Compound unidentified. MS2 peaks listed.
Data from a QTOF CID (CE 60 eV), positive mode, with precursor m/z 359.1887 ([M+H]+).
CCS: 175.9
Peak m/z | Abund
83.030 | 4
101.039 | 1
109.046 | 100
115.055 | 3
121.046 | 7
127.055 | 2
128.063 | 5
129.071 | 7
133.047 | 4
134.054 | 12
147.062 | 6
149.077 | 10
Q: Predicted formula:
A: C19H23FN4O2
Q: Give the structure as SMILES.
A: COC1CN(C(=O)C2(Cc3ccc(F)cc3)CC2)CC1c1cn(C)nn1
